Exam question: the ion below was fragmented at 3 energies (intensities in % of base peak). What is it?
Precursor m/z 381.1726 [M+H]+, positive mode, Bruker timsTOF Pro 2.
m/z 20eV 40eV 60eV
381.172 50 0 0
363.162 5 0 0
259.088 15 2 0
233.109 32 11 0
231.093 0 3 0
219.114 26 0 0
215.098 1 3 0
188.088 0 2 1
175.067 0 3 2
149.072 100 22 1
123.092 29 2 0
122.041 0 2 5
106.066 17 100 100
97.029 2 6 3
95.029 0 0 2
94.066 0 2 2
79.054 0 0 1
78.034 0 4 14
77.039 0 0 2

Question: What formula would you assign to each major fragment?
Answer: 259.088 C14H12FN2O2+, 233.109 C13H14FN2O+, 219.114 C12H15N2O2+, 123.092 C7H11N2+, 106.066 C7H8N+, 78.034 C5H4N+
Question: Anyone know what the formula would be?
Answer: C21H21FN4O2
Question: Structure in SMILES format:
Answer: CC(NC(=O)C1CCOC1c1cnn(-c2ccccc2F)c1)c1ccccn1
Question: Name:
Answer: (2S,3S)-2-[1-(2-fluorophenyl)-1H-pyrazol-4-yl]-N-[1-(pyridin-2-yl)ethyl]oxolane-3-carboxamide
